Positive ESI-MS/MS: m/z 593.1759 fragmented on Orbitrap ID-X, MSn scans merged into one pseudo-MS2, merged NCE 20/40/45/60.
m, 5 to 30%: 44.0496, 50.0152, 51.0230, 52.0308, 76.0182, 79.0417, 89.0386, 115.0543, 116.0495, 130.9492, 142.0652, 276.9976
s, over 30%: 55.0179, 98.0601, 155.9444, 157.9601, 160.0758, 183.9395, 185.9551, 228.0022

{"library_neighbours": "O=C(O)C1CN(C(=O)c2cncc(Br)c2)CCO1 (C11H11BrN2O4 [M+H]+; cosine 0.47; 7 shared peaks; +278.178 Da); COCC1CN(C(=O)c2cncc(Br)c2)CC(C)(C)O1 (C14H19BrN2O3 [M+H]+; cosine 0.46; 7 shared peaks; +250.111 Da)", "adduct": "[M]+", "formula": "C30H34BrN4O4+", "fragments": "228.0022 C9H11BrNO+, 98.0601 C5H8NO+, 55.0179 C3H3O+", "smiles": "CCC[n+]1cc(Br)cc(C(=O)N(CCC(=O)NCCOC(=O)N2CCc3ccccc3C2)c2ccccc2)c1"}
